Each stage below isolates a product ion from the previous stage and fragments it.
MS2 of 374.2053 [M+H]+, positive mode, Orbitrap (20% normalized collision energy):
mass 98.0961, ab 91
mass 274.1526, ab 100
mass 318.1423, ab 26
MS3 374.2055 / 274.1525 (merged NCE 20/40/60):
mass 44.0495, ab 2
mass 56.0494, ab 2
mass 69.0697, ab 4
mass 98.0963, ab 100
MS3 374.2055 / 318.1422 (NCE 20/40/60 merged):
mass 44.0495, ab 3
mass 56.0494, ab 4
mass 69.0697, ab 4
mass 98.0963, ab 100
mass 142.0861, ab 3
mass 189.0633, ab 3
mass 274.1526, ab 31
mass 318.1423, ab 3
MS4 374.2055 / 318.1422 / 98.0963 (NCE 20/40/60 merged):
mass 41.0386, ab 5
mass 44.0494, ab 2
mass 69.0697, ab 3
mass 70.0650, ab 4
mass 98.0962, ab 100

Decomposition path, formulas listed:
C18H27F3N3O2+, minus C5H8O2 gives C13H19F3N3+
C18H27F3N3O2+, minus C4H8 gives C14H19F3N3O2+, minus C8H7F3N2O2 gives C6H12N+
{"formula": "C18H26F3N3O2", "smiles": "CN(CC1CCN(C(=O)OC(C)(C)C)CC1)c1cc(C(F)(F)F)ccn1"}
